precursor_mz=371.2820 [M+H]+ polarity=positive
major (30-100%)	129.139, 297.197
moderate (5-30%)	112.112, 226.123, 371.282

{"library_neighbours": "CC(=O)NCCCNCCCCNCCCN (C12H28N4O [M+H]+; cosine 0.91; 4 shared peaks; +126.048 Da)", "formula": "C22H34N4O", "fragments": "297.197 C19H25N2O+; 226.123 C15H16NO+; 129.139 C7H17N2+; 112.112 C7H14N+", "class": "Naphthalenes", "smiles": "NCCCNCCCCNCCCNC(=O)Cc1cccc2ccccc12", "name": "Naspm", "instrument": "Orbitrap ID-X", "collision_energy": "NCE 20%"}
